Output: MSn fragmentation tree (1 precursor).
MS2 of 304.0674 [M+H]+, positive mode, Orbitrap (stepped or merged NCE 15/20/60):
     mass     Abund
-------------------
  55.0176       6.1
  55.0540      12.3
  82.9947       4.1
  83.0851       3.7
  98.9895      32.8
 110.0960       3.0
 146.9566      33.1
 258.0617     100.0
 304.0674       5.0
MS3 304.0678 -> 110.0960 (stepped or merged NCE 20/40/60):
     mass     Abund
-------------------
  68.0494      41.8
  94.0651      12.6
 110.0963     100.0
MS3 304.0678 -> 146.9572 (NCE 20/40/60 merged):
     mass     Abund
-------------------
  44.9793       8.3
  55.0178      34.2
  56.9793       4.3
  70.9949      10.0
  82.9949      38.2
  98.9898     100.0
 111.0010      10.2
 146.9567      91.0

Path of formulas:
C12H18NO4S2+ -(C5H6O4S2)-> C7H12N+
C12H18NO4S2+ -(C8H15NO2)-> C4H3O2S2+
formula: C12H17NO4S2
smiles: CC(C)C1(C(=O)O)CCN(S(=O)(=O)c2cccs2)C1
